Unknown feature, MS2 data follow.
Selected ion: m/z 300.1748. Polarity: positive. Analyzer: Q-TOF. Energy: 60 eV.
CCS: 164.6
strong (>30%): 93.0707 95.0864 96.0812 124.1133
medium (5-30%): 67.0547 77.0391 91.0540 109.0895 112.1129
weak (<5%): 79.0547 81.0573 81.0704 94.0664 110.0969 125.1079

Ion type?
[M+H]+
Formula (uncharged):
C14H25N3O2S
So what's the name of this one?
4-({1-methyl-1,4-diazaspiro[5.5]undecan-4-yl}sulfonyl)butanenitrile
Deduced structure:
CN1CCN(S(=O)(=O)CCCC#N)CC12CCCCC2
